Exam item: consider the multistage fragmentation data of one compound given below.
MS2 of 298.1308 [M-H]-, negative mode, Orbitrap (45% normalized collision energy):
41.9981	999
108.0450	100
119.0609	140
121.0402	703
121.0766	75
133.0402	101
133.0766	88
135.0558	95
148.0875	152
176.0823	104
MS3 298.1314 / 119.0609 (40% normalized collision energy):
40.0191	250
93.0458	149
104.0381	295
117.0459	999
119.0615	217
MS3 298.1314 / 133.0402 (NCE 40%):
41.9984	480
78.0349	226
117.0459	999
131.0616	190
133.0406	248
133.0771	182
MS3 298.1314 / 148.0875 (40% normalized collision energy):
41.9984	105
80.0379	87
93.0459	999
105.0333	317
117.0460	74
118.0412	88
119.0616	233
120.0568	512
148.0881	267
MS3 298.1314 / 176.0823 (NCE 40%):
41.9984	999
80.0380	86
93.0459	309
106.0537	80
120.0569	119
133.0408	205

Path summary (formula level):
C15H16N5O2-, minus C8H9N3O2 gives C7H7N2-
C15H16N5O2-, minus C8H11N3O gives C7H5N2O-
C15H16N5O2-, minus C7H6N2O2 gives C8H10N3-
C15H16N5O2-, minus C6H6N2O gives C9H10N3O-
Formula: C15H17N5O2
Smiles: c1cnc(C2CCCN(C(=O)c3ccc(C(N)=O)nc3)C2)[nH]1
